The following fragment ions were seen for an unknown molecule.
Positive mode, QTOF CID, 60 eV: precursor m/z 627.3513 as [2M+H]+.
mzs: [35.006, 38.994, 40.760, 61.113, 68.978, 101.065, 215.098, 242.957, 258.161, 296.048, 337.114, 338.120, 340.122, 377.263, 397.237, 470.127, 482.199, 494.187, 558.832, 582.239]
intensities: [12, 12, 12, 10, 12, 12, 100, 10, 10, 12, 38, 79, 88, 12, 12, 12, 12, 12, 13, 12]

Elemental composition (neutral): C16H27NO3S
Degree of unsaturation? 4
Anyone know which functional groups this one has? amide; sulfone
So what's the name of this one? 2-(2-methylpropanesulfonyl)-N-{tricyclo[5.2.1.0,2,6]decan-8-yl}acetamide
Output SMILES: CC(C)CS(=O)(=O)CC(=O)NC1CC2CC1C1CCCC21
